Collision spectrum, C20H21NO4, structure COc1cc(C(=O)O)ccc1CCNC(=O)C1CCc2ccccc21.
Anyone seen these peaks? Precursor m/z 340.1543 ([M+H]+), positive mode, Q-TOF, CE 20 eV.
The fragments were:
    340.155 58 [C20H22NO4+]
    322.145 19 [C20H20NO3+]
    196.097 100 [C10H14NO3+]
    179.071 59 [C10H11O3+]
    178.087 21 [C10H12NO2+]
    161.060 16 [C10H9O2+]
    149.060 11 [C9H9O2+]
    117.070 96 [C9H9+]
CCS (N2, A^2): 182.4
